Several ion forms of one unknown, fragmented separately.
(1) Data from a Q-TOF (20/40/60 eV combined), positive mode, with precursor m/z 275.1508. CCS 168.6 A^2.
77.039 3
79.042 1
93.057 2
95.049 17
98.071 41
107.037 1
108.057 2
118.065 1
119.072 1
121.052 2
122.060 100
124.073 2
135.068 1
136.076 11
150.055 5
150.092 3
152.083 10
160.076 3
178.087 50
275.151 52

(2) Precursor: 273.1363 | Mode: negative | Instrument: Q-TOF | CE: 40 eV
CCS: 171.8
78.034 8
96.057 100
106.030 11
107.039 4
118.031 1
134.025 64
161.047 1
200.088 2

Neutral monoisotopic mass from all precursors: 274.1435 from 275.1508 as [M+H]+; 274.1436 from 273.1363 as [M-H]-.
Formula: C14H18N4O2. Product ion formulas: from the [M-H]- precursor, 134.025 C7H4NO2-; 106.030 C6H4NO-; 96.057 C4H6N3-; 78.034 C5H4N-. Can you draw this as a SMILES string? COc1ccc(NC(=O)CCn2nc(C)nc2C)cc1.
